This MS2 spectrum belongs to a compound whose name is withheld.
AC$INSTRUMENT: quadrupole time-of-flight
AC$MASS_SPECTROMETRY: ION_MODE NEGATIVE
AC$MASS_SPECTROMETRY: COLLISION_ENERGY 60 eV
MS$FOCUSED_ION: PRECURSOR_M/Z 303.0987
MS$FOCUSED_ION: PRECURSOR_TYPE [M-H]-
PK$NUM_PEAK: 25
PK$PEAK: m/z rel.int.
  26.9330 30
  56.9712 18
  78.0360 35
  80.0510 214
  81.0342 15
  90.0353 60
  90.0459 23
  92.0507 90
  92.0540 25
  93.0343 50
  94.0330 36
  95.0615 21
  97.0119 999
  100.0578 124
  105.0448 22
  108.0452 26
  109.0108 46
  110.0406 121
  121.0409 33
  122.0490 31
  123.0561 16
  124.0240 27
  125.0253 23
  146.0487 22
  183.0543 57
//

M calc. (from [M-H]-): 303.0987 + 1.0073 = 304.1060 Da
Of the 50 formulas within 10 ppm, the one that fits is C13H18F2N2O2S (+0.9 ppm, RDBE 5).
Breaking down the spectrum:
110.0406 C6H5FN-, loss of C7H12FNO2S
100.0578 C5H7FN-, loss of C8H10FNO2S
97.0119 C5H5S-, loss of C8H12F2N2O2
92.0507 C6H6N-, loss of C7H11F2NO2S
80.0510 C5H6N-, loss of C8H11F2NO2S
Assign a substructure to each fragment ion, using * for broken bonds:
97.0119 *c1ccc(C)s1
The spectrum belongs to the C13H18F2N2O2S compound Cc1ccc(CNC(=O)N2CCC(F)(F)C(CO)C2)s1.
